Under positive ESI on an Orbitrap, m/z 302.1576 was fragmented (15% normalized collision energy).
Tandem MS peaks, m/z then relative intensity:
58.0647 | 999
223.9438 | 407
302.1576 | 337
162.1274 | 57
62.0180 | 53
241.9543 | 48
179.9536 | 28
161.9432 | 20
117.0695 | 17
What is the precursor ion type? [M+H]+. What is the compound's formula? C18H23NOS. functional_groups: methoxy; tertiary amine; thioether; benzene ring. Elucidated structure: COc1ccccc1SC(CCN(C)C)c1ccccc1.
